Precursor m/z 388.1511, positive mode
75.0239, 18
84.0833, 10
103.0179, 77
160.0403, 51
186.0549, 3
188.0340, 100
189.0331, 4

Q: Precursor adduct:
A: [M+H]+
Q: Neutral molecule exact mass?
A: 387.1430
Q: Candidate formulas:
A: C19H21N3O6 (+2.0 ppm), C18H26ClNO6 (-2.7 ppm), C14H30ClN3O3S2 (+5.5 ppm); 106 CHNOPSFCl formulas within 10 ppm
Q: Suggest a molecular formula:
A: C19H21N3O6
Q: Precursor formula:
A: C19H22N3O6+
Q: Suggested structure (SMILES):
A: CN(CC(=O)N1CCCC(C(=O)O)C1)C(=O)c1ccc2c(c1)C(=O)N(C)C2=O
Q: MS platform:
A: Bruker timsTOF Pro 2
Q: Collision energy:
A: 60 eV
Q: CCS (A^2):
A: 256.2
